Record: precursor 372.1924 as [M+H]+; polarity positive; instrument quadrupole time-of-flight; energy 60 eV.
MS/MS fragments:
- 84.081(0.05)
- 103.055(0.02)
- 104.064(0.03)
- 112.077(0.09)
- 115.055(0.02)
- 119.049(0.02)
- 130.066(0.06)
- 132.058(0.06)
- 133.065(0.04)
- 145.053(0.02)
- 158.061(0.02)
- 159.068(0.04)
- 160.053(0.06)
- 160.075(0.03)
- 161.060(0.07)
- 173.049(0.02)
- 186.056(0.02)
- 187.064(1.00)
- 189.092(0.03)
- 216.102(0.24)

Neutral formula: C20H25N3O4
Q: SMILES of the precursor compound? CCOc1cc2c(c3[nH]c(C(=O)N4CCC(C(N)=O)CC4)cc13)OC(C)C2
